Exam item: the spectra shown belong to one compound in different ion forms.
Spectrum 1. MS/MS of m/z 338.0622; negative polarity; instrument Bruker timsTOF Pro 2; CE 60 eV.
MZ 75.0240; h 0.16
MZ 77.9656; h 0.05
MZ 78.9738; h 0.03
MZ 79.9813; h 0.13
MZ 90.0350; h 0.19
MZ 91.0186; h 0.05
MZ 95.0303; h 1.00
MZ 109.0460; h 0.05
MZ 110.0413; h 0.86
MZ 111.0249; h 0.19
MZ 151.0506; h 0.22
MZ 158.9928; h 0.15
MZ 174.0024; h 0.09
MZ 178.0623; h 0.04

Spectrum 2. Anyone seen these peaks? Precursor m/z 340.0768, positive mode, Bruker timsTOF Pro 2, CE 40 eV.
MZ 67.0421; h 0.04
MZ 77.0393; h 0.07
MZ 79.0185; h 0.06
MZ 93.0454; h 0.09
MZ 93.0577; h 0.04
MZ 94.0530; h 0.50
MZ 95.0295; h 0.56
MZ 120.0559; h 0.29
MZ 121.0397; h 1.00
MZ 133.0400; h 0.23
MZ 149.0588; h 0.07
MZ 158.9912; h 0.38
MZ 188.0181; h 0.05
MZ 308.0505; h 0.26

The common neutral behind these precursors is 339.0695 from 338.0622 as [M-H]-; 339.0695 from 340.0768 as [M+H]+.
{"formula": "C14H14FN3O4S", "fragments": "from the [M+H]+ precursor, 158.9912 C6H4FO2S+, 121.0397 C6H5N2O+, 120.0559 C6H6N3+, 95.0295 C6H4F+, 94.0530 C5H6N2+", "smiles": "COC(=O)c1cc(C2CN(S(=O)(=O)c3cccc(F)c3)C2)n[nH]1", "name": "methyl 3-[1-(3-fluorobenzenesulfonyl)azetidin-3-yl]-1H-pyrazole-5-carboxylate"}
